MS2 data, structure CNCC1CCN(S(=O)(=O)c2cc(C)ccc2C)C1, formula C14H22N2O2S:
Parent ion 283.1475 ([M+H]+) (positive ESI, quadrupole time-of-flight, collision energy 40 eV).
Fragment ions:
mz,intensity,formula
169.032,5,C8H9O2S+
105.071,100,C8H9+
103.055,9,C8H7+
83.074,6,C5H9N+
82.066,10,C5H8N+
79.055,12,C6H7+
77.040,10,C6H5+
